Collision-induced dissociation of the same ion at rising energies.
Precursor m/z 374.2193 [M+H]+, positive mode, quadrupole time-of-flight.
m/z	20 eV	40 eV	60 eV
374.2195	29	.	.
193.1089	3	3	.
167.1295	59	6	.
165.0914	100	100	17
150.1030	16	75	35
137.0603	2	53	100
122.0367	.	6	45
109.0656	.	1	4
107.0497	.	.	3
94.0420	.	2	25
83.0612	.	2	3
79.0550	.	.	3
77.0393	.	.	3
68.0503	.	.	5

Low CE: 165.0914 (C10H13O2+) most intense. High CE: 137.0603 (C8H9O2+) most intense.
Fragment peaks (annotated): 167.1295 C8H15N4+; 165.0914 C10H13O2+; 150.1030 C8H12N3+; 137.0603 C8H9O2+
Which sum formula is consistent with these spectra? C19H27N5O3
What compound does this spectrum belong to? 1-[(3-ethoxy-4-methoxyphenyl)methyl]-3-{2-ethyl-5H,6H,7H,8H-[1,2,4]triazolo[1,5-a]pyridin-8-yl}urea
Top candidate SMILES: CCOc1cc(CNC(=O)NC2CCCn3nc(CC)nc32)ccc1OC
